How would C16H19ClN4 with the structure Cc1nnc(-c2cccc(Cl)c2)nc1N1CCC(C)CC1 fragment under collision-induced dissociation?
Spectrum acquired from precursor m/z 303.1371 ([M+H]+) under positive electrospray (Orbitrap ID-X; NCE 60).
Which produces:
intense: 55.0541, 56.0494, 98.0963, 125.1072, 138.0104, 233.0589, 303.1372
moderate: 42.0338, 83.0854, 152.0260, 171.0791, 176.0262, 179.0370, 189.0213, 206.0482, 221.0589
